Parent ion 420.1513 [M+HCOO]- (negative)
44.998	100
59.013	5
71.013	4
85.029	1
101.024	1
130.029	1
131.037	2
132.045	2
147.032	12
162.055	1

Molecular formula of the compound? C16H25NO9. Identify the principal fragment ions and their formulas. 71.013 C3H3O2-; 59.013 C2H3O2-; 44.998 CHO2-. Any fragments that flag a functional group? 59.013 = acetate or sugar cross-ring ion. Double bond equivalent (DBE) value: 5. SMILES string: COC1CC(OC2OC(CO)C(O)C(O)C2O)C(=CC#N)C(O)C1OC. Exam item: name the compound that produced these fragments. Simmondsin. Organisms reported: Simmondsia chinensis. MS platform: Orbitrap ID-X. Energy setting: NCE 60.
